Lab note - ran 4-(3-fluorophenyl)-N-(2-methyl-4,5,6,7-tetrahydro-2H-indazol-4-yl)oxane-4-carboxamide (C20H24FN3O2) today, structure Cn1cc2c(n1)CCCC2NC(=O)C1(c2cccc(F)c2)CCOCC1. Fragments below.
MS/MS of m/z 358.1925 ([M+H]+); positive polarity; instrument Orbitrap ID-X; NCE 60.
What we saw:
67.0540 3 C5H7+
94.0650 14 C6H8N+
108.0806 5 C7H10N+
109.0447 4 C7H6F+
120.0681 3 C7H8N2+
135.0916 100 C8H11N2+
149.0760 5 C10H10F+
